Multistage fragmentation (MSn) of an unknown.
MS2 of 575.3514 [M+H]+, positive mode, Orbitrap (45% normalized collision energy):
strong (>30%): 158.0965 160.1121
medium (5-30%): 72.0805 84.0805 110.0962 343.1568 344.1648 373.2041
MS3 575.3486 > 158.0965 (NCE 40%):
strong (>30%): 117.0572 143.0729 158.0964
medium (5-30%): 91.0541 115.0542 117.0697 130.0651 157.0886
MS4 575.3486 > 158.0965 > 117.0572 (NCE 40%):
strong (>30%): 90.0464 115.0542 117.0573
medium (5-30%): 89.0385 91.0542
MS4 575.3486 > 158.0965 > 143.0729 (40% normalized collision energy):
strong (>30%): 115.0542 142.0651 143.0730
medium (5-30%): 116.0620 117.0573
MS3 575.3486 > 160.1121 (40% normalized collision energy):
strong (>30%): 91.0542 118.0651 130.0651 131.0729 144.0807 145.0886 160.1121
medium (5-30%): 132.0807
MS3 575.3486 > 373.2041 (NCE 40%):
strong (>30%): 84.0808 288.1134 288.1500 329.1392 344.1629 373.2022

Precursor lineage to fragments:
C36H43N6O+ -(C25H31N5O)-> C11H12N+ -(C3H5)-> C8H7N+
C36H43N6O+ -(C25H31N5O)-> C11H12N+ -(CH3)-> C10H9N+
C36H43N6O+ -(C25H29N5O)-> C11H14N+
C36H43N6O+ -(C13H18N2)-> C23H25N4O+
1. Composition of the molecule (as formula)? C36H42N6O
2. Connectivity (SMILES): C(#N)c1cc(C(=O)NCCCN2CCCC2)cc(-c2ccccc2N2CCN(CCn3cc(C)c4ccccc43)CC2)c1
